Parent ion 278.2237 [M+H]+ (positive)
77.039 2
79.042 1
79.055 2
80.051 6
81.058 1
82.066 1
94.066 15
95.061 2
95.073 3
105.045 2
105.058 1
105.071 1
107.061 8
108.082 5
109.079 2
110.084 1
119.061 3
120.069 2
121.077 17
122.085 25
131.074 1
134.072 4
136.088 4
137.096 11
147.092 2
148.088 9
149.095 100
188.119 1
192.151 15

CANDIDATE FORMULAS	C14H32NO2P (-2.3 ppm), C16H27N3O (+3.6 ppm), C13H31N3OS (-8.5 ppm); 6 CHNOPSFCl formulas within 10 ppm
FORMULA	C16H27N3O
FRAGMENTS	192.151 C11H18N3+; 148.088 C8H10N3+; 136.088 C7H10N3+; 122.085 C7H10N2+; 121.077 C7H9N2+; 107.061 C6H7N2+; 94.066 C6H8N+; 80.051 C5H6N+
SMILES	Cc1nc(NCCC2(O)CCC2)nc(C)c1CC(C)C
INSTRUMENT	Bruker timsTOF Pro 2
COLLISION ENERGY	60 eV
